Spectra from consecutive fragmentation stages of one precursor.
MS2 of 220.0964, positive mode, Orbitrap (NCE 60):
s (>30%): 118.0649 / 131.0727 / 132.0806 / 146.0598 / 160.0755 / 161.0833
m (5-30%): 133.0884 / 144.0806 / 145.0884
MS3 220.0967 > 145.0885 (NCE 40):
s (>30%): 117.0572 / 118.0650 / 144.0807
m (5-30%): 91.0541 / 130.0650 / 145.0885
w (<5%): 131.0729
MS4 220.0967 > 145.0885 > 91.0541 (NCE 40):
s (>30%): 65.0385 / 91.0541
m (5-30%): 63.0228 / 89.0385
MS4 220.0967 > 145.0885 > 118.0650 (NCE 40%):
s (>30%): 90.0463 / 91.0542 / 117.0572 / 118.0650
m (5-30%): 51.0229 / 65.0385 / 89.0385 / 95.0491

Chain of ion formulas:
C12H14NO3+ -(C2H3O3)-> C10H11N+ -(C2H3)-> C8H8N+
adduct	[M+H]+
formula	C12H13NO3
smiles	COc1ccc2c(c1)c(C(=O)O)c(C)n2C
